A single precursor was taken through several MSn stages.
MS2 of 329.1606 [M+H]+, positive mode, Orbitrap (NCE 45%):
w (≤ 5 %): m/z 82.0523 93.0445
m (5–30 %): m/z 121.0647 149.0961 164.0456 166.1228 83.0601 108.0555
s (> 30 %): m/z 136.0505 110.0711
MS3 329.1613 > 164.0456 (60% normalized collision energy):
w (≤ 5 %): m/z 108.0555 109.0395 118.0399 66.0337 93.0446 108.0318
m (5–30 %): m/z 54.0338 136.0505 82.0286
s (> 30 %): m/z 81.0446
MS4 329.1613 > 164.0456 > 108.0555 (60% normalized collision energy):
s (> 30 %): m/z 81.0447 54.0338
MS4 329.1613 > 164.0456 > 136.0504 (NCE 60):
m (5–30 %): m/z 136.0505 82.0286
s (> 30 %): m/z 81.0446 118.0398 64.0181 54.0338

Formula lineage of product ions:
C17H21N4O3+ -(C10H15NO)-> C7H6N3O2+ -(C2O2)-> C5H6N3+
C17H21N4O3+ -(C10H15NO)-> C7H6N3O2+ -(CO)-> C6H6N3O+
Formula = C17H20N4O3
Smiles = COc1cccc(CCCN2C(=O)NC(Cc3cnc[nH]3)C2=O)c1
